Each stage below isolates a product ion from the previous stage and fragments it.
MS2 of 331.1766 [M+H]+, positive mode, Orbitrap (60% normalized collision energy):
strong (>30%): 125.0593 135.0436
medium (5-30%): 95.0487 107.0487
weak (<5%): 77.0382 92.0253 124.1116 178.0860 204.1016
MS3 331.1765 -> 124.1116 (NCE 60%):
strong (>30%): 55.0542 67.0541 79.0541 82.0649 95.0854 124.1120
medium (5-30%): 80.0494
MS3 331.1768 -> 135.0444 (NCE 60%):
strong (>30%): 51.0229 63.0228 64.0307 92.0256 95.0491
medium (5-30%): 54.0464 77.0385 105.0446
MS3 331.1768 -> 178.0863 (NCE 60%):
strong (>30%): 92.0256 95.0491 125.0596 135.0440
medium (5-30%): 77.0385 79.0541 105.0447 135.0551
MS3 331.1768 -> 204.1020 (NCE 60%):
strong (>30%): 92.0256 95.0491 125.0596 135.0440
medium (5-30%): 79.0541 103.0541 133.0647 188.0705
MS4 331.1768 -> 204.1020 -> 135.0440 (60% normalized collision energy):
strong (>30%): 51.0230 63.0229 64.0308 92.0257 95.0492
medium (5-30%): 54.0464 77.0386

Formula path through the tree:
C17H23N4O3+ -(C9H16N4O)-> C8H7O2+
C17H23N4O3+ -(C7H11N3O)-> C10H12NO2+
C17H23N4O3+ -(C5H9N3O)-> C12H14NO2+ -(C4H7N)-> C8H7O2+
What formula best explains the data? C17H22N4O3
SMILES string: COc1cccc(C(=O)N2CCN(C(C)c3nc(C)no3)CC2)c1
